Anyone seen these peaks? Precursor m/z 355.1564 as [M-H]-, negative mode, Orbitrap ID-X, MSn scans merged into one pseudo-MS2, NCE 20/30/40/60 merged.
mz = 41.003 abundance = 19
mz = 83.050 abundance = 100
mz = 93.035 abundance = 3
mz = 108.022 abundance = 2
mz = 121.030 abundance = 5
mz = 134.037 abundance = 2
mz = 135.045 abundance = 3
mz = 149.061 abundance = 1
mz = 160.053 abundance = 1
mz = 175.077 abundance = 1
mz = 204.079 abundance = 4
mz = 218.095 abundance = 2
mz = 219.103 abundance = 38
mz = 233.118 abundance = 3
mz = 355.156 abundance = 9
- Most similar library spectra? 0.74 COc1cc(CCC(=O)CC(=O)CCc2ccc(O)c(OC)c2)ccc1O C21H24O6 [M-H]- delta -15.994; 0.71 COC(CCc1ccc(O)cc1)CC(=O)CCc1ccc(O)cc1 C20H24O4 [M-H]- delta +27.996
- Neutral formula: C21H24O5
- Biosynthesis-based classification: Shikimates and Phenylpropanoids > Diarylheptanoids
- Give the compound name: Gingerenone A
- Any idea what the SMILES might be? COc1cc(CCC(=O)C=CCCc2ccc(O)c(OC)c2)ccc1O
- Most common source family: Zingiberaceae
